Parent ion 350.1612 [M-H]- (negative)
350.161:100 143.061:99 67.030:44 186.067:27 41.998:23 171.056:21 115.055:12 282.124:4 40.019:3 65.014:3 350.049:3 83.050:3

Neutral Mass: 351.1695
Formula: C19H21N5O2
Precursor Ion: C19H20N5O2-
Smiles: O=C(NC1CC(Cn2cccn2)CC1O)c1cccc(-c2ccn[nH]2)c1
Name: rac-N-[(1R,2R)-2-hydroxy-4-[(1H-pyrazol-1-yl)methyl]cyclopentyl]-3-(1H-pyrazol-3-yl)benzamide
Instrument: Orbitrap ID-X, MSn scans merged into one pseudo-MS2
Collision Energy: stepped or merged NCE 20/40/45/60
